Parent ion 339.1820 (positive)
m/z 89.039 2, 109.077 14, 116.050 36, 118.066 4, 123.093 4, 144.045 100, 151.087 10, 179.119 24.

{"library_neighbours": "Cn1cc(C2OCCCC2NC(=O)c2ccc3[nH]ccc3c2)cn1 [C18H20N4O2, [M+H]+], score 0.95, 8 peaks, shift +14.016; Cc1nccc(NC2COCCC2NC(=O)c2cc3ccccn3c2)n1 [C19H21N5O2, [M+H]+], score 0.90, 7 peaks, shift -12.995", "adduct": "[M+H]+", "neutral_mass": "338.1743", "candidate_formulas": "C11H24ClFN8O (+0.5 ppm), C10H24FN8O2P (+1.0 ppm), C19H22N4O2 (+1.3 ppm), C12H27N4O5P (+8.3 ppm), C11H23FN6O5 (+9.8 ppm); 39 CHNOPSFCl formulas within 10 ppm", "formula": "C19H22N4O2", "precursor_ion": "C19H23N4O2+", "fragments": "179.119 C10H15N2O+, 151.087 C8H11N2O+, 144.045 C9H6NO+, 116.050 C8H6N+, 109.077 C6H9N2+", "groups": "amide; benzene ring; indole; pyrazole", "smiles": "CCn1cc(C2OCCCC2NC(=O)c2cccc3[nH]ccc23)cn1", "instrument": "Bruker timsTOF Pro 2", "collision_energy": "40 eV", "ccs": "183.3"}
